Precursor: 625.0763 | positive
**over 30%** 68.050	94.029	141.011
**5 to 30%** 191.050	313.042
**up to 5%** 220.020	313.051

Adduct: [2M+H]+
Formula: C13H13ClN2O3S
Fragments: 94.029 C5H4NO+, 68.050 C4H6N+
Smiles: CS(=O)(=O)c1ccc(CNC(=O)c2ccc[nH]2)cc1Cl
Instrument: Bruker timsTOF Pro 2
Collision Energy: 60 eV
Ccs: 215.8
